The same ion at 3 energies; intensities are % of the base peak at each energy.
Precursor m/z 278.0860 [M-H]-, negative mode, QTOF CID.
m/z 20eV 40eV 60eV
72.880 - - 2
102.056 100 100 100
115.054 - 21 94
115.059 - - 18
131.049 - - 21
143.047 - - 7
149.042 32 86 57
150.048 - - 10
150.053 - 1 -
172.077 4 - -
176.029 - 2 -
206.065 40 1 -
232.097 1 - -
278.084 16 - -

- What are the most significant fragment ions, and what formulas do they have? 206.065 C11H12NOS-, 149.042 C9H9S-, 131.049 C9H7O-, 115.054 C9H7-, 102.056 C4H8NO2-
- What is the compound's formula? C14H17NO3S
- Structure, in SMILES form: CN(CCC(=O)O)C(=O)C1SCCc2ccccc21
